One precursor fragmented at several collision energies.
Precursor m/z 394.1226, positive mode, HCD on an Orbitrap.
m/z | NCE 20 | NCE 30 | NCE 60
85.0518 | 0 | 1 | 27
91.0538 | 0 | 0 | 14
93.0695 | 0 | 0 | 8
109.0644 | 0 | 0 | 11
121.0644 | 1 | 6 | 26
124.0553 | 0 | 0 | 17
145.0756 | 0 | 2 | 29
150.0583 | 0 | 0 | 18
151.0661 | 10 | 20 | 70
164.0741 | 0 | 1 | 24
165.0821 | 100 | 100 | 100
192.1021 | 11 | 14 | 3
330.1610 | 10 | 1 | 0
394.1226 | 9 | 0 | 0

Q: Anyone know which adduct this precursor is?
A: [M+H]+
Q: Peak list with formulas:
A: 330.1610 C18H21FN3O2+; 192.1021 C11H14NO2+; 165.0821 C9H10FN2+; 151.0661 C8H8FN2+; 145.0756 C9H9N2+; 124.0553 C7H7FN+; 121.0644 C8H9O+; 109.0644 C7H9O+
Q: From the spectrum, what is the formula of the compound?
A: C18H20FN3O4S
Q: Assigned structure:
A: Cc1cccc(OCC(=O)NCCN2c3cc(F)ccc3N(C)S2(=O)=O)c1
